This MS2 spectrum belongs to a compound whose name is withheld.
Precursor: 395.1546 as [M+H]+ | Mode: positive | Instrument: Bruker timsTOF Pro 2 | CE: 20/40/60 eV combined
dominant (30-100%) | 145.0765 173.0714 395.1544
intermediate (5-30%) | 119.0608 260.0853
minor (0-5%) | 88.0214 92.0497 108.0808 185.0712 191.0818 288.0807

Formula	C21H22N4O2S
Rdbe	13
Smiles	Cc1cccc(NC(=O)C2CSCN2C(=O)Cc2cn3cccc(C)c3n2)c1
Name	3-(2-{8-methylimidazo[1,2-a]pyridin-2-yl}acetyl)-N-(3-methylphenyl)-1,3-thiazolidine-4-carboxamide
